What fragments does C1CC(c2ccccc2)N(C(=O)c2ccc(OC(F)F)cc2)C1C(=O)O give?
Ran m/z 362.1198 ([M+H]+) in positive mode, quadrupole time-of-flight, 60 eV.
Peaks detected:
strong [over 30%]: [121.029 [C7H5O2+]]
medium [5 to 30%]: [171.026 [C8H5F2O2+], 93.034 [C6H5O+], 95.030 [C6H4F+], 129.070 [C10H9+]]
weak [up to 5%]: [128.062 [C10H8+]]
CCS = 176.4
